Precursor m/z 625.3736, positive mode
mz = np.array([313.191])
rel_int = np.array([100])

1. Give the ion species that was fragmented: [2M+H]+
2. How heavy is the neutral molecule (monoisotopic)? 312.1838
3. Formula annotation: C19H24N2O2
4. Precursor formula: C38H49N4O4+
5. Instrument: Bruker timsTOF Pro 2
6. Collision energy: 20 eV
7. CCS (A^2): 248.7
